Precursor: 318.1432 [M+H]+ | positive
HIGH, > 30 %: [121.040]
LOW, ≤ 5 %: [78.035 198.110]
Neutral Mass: 317.1351
Formula: C14H18F3N3O2
Precursor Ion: C14H19F3N3O2+
Fragments: 121.040 C6H5N2O+
Smiles: CC1(C)CN(C(=O)Nc2cccnc2)CC(C)(C(F)(F)F)O1
Instrument: Bruker timsTOF Pro 2
Collision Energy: 40 eV
Ccs: 173.2
